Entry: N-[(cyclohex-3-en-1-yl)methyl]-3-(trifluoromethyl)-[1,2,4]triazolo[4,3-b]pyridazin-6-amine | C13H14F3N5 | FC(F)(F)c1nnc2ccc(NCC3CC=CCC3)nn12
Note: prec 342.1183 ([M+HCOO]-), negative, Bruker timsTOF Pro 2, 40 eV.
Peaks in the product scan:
- low abundance (0-5%): 159.0179, 296.1103
- less abundant (5-30%): 202.0344, 215.0426
- abundant (30-100%): 187.0240
Ion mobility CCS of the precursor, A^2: 248.7
